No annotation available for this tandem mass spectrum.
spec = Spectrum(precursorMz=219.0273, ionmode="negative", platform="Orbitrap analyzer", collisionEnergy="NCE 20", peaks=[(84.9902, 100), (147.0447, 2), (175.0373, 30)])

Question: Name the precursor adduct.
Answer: [M-H]-
Question: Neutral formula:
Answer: C9H7F3O3
Question: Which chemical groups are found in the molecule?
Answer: carboxylic acid; benzene ring; trifluoromethyl
Question: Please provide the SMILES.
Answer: C(F)(F)(F)Oc1ccc(CC(=O)O)cc1
Question: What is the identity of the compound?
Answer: 4-(Trifluoromethoxy)phenylacetic acid
